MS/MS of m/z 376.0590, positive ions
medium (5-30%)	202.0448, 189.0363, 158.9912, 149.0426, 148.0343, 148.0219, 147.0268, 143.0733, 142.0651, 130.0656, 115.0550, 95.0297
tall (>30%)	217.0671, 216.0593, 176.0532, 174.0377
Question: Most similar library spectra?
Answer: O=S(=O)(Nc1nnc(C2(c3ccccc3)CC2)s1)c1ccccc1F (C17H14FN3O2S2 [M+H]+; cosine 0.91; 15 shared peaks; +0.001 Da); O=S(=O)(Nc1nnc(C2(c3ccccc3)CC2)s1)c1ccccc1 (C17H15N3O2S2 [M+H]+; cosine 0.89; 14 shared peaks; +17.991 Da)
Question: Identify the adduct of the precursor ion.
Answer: [M+H]+
Question: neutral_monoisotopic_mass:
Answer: 375.0511
Question: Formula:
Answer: C17H14FN3O2S2
Question: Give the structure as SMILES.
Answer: O=S(=O)(Nc1nnc(C2(c3ccccc3)CC2)s1)c1ccc(F)cc1
Question: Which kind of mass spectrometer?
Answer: Bruker timsTOF Pro 2
Question: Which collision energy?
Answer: 40 eV
Question: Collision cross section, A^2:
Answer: 185.3
